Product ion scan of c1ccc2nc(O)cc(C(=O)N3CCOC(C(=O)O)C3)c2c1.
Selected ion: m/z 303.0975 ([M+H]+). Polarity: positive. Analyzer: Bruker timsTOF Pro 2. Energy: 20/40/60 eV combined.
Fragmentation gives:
303.0985 100, 257.0930 21, 239.0826 2, 190.0511 6, 172.0402 43, 144.0451 31, 128.0495 4, 116.0504 85, 89.0394 10
Ion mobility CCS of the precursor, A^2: 166.2
